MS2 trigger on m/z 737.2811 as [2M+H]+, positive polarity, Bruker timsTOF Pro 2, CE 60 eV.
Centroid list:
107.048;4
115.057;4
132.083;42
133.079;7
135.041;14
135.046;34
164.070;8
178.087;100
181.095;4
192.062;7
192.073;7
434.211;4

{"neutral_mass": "368.1372", "formula": "C20H20N2O5", "precursor_ion": "C40H41N4O10+", "smiles": "c1ccc2c(c1)CCN(C(=O)CNC(=O)c1cccc(OC)c1)C2C(=O)O"}
